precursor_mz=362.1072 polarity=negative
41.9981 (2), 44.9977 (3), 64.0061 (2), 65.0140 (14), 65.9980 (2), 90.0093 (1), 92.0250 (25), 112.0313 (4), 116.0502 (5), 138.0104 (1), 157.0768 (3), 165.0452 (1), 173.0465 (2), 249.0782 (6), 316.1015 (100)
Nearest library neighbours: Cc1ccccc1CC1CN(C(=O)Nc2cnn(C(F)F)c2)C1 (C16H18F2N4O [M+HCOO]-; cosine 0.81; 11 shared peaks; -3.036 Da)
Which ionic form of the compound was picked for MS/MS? [M+HCOO]-
Suggest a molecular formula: C15H13F2N5O
What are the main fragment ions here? 316.1015 C15H12F2N5O-; 249.0782 C14H9N4O-; 112.0313 C4H3FN3-; 92.0250 C4H2N3-; 65.0140 C3HN2-
Characteristic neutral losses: CH2O2 (formic acid from the adduct) to 316.1015
Proposed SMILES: Cc1nn(-c2ccccc2)cc1C(=O)Nc1cnn(C(F)F)c1
MS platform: Orbitrap ID-X
CE: merged NCE 15/20/60
